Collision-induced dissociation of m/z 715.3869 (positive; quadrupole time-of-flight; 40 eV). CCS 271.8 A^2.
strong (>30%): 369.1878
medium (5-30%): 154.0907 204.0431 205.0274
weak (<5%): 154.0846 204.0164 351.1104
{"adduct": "[2M+Na]+", "formula": "C16H25F3N4O"}
